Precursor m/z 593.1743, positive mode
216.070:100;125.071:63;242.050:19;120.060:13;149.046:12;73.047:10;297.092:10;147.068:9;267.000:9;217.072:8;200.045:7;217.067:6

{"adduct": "[2M+H]+", "neutral_mass": "296.0831", "formula": "C13H16N2O4S", "precursor_ion": "C26H33N4O8S2+", "smiles": "C#CCNC(=O)NCCOc1ccc(S(C)(=O)=O)cc1", "instrument": "Bruker timsTOF Pro 2", "collision_energy": "60 eV", "ccs": "219.7"}
